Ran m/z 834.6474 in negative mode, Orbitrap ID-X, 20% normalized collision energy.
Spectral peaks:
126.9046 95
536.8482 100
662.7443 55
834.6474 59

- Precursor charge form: [M-H]-
- Write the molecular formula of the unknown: C20H8I4O5
- Name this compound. Erythrosin B
- Putative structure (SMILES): O=C1OC2(c3ccccc31)c1cc(I)c(O)c(I)c1Oc1c2cc(I)c(O)c1I
